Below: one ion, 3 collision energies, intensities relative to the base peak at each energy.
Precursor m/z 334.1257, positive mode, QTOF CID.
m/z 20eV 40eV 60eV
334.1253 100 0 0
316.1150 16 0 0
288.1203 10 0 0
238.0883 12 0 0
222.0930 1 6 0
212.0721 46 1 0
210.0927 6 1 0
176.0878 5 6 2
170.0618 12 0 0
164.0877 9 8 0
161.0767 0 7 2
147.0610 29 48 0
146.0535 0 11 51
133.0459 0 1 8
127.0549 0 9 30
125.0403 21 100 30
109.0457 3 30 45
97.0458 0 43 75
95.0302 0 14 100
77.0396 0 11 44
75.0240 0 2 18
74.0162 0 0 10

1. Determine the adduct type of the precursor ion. [M+H]+
2. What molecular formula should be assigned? C18H17F2NO3
3. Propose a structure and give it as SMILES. O=C(COc1ccccc1F)N1CC(O)CC1c1ccc(F)cc1
4. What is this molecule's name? 2-(2-fluorophenoxy)-1-[2-(4-fluorophenyl)-4-hydroxypyrrolidin-1-yl]ethan-1-one
